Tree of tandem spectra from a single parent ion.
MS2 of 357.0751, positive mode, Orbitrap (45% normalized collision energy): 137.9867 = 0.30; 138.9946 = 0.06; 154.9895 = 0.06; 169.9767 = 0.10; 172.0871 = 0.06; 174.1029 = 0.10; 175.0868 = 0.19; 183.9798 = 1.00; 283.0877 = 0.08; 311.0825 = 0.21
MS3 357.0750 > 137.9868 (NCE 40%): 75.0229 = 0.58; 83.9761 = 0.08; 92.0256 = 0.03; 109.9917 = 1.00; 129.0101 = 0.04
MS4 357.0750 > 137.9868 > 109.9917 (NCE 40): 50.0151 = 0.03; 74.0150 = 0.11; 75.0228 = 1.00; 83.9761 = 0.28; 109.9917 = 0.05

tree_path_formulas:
C17H14ClN4O3+ -(C10H11N4O2)-> C7H3ClO+ -(CO)-> C6H3Cl+
So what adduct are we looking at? [M+H]+
Candidate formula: C17H13ClN4O3
Canonical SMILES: Cc1cc(NC(=O)c2cc([N+](=O)[O-])ccc2Cl)n(-c2ccccc2)n1
